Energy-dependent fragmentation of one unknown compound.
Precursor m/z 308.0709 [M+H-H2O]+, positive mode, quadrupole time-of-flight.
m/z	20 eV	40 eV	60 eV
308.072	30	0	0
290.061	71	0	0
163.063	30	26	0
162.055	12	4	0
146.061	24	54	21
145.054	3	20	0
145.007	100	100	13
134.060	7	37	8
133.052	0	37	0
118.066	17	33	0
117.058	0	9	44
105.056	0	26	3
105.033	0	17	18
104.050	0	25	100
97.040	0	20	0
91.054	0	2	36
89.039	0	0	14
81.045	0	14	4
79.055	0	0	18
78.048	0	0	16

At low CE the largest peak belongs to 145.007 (C4H5N2O2S+); by high CE, 104.050 (C7H6N+) is largest.
What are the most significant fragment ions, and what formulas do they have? 290.061 C13H12N3O3S+; 163.063 C9H9NO2+; 162.055 C9H8NO2+; 146.061 C9H8NO+; 145.054 C9H7NO+; 145.007 C4H5N2O2S+; 134.060 C8H8NO+; 133.052 C8H7NO+. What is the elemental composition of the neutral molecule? C13H15N3O5S. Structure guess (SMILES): Cc1[nH]ncc1S(=O)(=O)N(CCO)c1ccccc1C(=O)O.
